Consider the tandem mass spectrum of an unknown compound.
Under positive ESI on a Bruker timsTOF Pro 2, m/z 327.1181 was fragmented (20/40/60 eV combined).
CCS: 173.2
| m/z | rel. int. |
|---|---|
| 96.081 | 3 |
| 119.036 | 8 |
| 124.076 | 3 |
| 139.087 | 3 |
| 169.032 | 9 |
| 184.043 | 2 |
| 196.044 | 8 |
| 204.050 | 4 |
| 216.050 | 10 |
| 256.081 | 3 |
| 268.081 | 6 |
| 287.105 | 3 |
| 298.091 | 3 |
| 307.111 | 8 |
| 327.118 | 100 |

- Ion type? [M+H]+
- Formula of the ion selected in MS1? C13H14F3N6O+
- State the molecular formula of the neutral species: C13H13F3N6O
- rdbe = 9
- What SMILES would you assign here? O=C1CC2(CCN(c3nc(C(F)(F)F)nc4[nH]cnc34)C2)CN1
